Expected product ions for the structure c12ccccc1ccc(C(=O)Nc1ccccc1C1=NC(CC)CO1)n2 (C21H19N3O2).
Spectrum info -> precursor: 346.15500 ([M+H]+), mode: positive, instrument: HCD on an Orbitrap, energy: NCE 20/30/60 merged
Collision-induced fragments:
m/z	height	label
55.05398	2.2	C4H7+
128.04924	13.0	C9H6N+
130.06492	2.6	C9H8N+
146.02345	3.1	C8H4NO2+
146.05968	100.0	C9H8NO+
163.04997	3.4	C8H7N2O2+
174.05497	26.2	C10H8NO2+
217.09723	14.8	C12H13N2O2+
274.09764	29.9	C17H12N3O+
275.08172	6.5	C17H11N2O2+
328.14434	3.8	C21H18N3O+
346.15449	60.7	C21H20N3O2+
